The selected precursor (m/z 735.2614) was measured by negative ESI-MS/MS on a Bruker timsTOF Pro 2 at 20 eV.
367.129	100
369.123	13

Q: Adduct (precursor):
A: [2M-H]-
Q: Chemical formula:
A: C16H24N4O2S2
